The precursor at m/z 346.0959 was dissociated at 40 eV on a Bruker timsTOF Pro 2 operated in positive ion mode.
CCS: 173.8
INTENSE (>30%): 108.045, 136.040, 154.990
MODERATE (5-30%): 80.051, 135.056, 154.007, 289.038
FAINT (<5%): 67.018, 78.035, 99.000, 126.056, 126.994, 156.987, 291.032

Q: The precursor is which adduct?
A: [M+H]+
Q: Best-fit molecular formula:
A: C17H16ClN3O3
Q: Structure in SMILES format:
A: Cn1ccc(C(=O)Nc2ccc(C(=O)NC3CC3)c(Cl)c2)cc1=O
